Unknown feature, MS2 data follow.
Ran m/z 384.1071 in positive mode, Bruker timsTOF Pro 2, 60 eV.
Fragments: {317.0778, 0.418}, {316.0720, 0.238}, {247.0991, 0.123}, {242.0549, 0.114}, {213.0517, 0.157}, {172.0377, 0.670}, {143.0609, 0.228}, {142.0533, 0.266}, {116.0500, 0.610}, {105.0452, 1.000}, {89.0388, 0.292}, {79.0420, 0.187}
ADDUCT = [M+H]+
FORMULA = C19H12F3N5O
SMILES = FC(F)(F)c1cc(Oc2ccc(-n3cccn3)cc2)nc(-c2ccncc2)n1
NAME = 4-[4-(1H-pyrazol-1-yl)phenoxy]-2-(pyridin-4-yl)-6-(trifluoromethyl)pyrimidine
